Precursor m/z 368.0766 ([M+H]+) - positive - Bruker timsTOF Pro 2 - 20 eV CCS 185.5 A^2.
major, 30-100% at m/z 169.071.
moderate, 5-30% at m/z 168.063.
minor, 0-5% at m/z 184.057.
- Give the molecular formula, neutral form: C17H15F2NO4S
- What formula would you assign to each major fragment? 168.063 C9H8F2N+
- Substructures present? carboxylic acid; aniline nitrogen; sulfonamide; benzene ring; aryl fluoride
- SMILES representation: Cc1ccc(S(=O)(=O)N2CCCc3c(F)cc(F)cc32)cc1C(=O)O
- Can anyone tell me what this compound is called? 5-[(5,7-difluoro-1,2,3,4-tetrahydroquinolin-1-yl)sulfonyl]-2-methylbenzoic acid
